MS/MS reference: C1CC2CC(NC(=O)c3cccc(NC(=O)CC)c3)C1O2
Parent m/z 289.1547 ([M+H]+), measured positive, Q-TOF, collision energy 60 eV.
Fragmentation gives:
mz,intensity
65.0390,8
67.0545,3
77.0391,100
78.0344,3
79.0546,30
81.0588,3
91.0552,5
92.0502,40
93.0331,2
93.0709,7
94.0655,19
103.0546,9
105.0572,4
118.0656,4
120.0449,4
120.0812,15
131.0730,5
133.0529,9
148.0766,15
176.0708,9
CCS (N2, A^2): 173.1
